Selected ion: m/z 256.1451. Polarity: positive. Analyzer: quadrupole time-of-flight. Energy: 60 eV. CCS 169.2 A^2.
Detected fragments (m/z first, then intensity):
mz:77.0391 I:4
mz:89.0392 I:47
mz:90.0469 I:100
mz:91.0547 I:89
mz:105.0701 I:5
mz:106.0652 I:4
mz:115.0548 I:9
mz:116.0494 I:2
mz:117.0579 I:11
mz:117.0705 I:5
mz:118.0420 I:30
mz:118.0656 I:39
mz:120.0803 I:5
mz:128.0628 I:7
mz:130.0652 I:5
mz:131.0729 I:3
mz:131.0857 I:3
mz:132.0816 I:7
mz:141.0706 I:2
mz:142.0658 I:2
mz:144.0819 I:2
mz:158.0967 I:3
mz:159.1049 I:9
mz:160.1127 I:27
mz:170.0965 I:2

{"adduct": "[M+H]+", "formula": "C15H17N3O", "smiles": "O=C(c1ccc(Cn2ccnc2)cc1)N1CCCC1"}
